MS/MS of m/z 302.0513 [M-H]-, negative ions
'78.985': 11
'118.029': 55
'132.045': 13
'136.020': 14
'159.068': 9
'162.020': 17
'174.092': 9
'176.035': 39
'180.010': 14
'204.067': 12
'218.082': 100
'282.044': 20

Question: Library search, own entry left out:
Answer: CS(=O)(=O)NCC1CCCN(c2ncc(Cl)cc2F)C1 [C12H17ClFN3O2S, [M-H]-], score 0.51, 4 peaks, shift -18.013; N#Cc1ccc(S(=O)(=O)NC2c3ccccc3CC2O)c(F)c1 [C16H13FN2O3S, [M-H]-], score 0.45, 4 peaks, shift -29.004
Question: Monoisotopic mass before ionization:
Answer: 303.0577
Question: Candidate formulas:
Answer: C7H18ClN5O2S2 (-1.5 ppm), C12H14FNO5S (+3.0 ppm), C10H16F3NO2S2 (+3.7 ppm), C11H17Cl2F2NO2 (-6.2 ppm); 50 CHNOPSFCl formulas within 10 ppm
Question: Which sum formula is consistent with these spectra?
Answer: C12H14FNO5S
Question: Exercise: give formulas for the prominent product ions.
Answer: 282.044 C12H12NO5S-, 204.067 C11H10NO3-, 180.010 C8H3FNO3-, 162.020 C8H4NO3-, 136.020 C7H3FNO-, 118.029 C7H4NO-, 78.985 CH3O2S-
Question: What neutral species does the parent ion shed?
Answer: FH (hydrogen fluoride) to 282.044
Question: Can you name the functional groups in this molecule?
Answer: carboxylic acid; amide; sulfone; benzene ring; aryl fluoride
Question: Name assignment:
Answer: 4-fluoro-3-(2-methanesulfonyl-2-methylpropanamido)benzoic acid
Question: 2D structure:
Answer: O=S(C)(=O)C(C)(C)C(=O)Nc1cc(C(=O)O)ccc1F
Question: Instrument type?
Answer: Bruker timsTOF Pro 2
Question: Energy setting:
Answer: 20/40/60 eV combined
Question: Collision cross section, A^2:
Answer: 250.1
